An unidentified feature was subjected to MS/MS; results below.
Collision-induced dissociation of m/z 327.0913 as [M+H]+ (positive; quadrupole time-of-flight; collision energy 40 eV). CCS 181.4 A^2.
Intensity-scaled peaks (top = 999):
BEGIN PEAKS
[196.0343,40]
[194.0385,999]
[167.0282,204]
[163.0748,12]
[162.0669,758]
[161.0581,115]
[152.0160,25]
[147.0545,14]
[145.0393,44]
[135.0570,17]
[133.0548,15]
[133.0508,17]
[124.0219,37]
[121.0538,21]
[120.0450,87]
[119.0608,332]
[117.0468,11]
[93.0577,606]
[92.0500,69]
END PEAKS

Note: [M+H]+ assumed; M = 327.0913 - 1.0073 = 326.0840 Da.
80 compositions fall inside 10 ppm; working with C16H14N4O2S (+0.8 ppm; RDBE 12).
Explained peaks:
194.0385 C8H8N3OS+, loss of C8H7NO
120.0450 C7H6NO+, loss of C9H9N3OS
119.0608 C7H7N2+, loss of C9H8N2O2S
93.0577 C6H7N+, loss of C10H8N3O2S
92.0500 C6H6N+, loss of C10H9N3O2S
Substructure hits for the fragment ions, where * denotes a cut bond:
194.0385 *Nc1nc(-c2ccc(O*)cc2)ns1
120.0450 *C(=O)c1ccc(C)nc1
93.0577 *c1ccc(C)nc1
92.0500 *c1ccc(C)nc1
The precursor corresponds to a C16H14N4O2S species with structure COc1ccc(-c2nsc(NC(=O)c3ccc(C)nc3)n2)cc1.
